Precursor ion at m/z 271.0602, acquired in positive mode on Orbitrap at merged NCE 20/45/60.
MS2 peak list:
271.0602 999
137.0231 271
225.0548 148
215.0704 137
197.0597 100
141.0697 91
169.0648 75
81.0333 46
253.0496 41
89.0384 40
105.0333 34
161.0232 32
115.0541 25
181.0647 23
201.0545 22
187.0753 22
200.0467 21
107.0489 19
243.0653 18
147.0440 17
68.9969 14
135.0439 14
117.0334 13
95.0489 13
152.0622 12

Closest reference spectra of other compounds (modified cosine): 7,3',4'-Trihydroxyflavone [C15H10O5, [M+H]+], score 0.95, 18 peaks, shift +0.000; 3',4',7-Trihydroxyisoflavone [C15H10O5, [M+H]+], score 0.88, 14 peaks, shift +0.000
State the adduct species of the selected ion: [M+H]+
Formula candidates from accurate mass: C15H10O5 (+0.4 ppm), C9H3FN10 (+1.1 ppm), C13H12F2O2S (+1.2 ppm), C8H13ClF2N4S (+4.3 ppm); 19 CHNOPSFCl formulas within 5 ppm
Predicted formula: C15H10O5
Which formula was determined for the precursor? C15H11O5+
Do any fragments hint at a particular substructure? 105.0333 = benzoyl
What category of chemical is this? Phenylpropanoids and polyketides > Aurone flavonoids
Pathway, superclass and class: Shikimates and Phenylpropanoids; Flavonoids; Aurones
Molecular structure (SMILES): c1cc2c(cc1O)OC(=Cc1ccc(O)c(O)c1)C2=O
Which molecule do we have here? Sulfuretin
In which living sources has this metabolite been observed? Toxicodendron vernicifluum, Dalbergia odorifera, Astragalus microcephalus, among others
